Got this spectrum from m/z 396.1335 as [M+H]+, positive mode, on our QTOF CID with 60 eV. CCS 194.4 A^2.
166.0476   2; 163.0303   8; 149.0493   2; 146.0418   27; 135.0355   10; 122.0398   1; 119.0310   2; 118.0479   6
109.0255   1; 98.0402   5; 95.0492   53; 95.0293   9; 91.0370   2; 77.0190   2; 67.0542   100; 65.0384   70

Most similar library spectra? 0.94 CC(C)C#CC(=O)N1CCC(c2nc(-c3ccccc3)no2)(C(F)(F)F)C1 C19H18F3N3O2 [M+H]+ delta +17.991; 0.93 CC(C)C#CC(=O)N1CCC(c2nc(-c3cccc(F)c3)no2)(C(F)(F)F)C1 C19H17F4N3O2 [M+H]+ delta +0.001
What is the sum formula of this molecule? C19H17F4N3O2
Assigned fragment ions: 95.0492 C6H7O+; 67.0542 C5H7+; 65.0384 C5H5+
Common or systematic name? 1-{3-[3-(4-fluorophenyl)-1,2,4-oxadiazol-5-yl]-3-(trifluoromethyl)pyrrolidin-1-yl}-4-methylpent-2-yn-1-one
Structure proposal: CC(C)C#CC(=O)N1CCC(c2nc(-c3ccc(F)cc3)no2)(C(F)(F)F)C1
